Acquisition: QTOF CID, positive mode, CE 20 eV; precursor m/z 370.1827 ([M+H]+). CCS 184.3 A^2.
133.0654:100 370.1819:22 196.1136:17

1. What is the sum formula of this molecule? C22H24FNO3
2. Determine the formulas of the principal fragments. 196.1136 C11H15FNO+, 133.0654 C9H9O+
3. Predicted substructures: amide, benzene ring, aryl fluoride
4. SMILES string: O=C(CC1OCCc2ccccc21)N(c1cccc(F)c1)C1CCOCC1
5. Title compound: 2-(3,4-dihydro-1H-2-benzopyran-1-yl)-N-(3-fluorophenyl)-N-(oxan-4-yl)acetamide
